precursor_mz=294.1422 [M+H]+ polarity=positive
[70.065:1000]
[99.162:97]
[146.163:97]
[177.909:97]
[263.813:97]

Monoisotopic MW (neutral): 293.1351
Formula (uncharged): C12H18F3N3O2
Formula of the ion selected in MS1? C12H19F3N3O2+
Fragment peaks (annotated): 70.065 C4H8N+
Any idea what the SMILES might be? NC1CCC(C(F)(F)F)N(C(=O)CN2CCCC2=O)C1
Instrument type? Bruker timsTOF Pro 2
Energy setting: 60 eV
Collision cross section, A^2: 152.2
